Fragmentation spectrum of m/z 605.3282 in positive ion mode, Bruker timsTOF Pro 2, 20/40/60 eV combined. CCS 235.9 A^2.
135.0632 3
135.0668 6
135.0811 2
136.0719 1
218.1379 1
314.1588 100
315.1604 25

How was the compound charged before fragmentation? [2M+Na]+. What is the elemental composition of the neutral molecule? C14H21N5O2. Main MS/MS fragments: 314.1588 C14H21N5NaO2+; 135.0668 C6H7N4+. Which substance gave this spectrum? 1-{2-oxo-2-[(2S)-2-[(1H-1,2,3-triazol-1-yl)methyl]pyrrolidin-1-yl]ethyl}piperidin-2-one. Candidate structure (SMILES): O=C1CCCCN1CC(=O)N1CCCC1Cn1ccnn1.
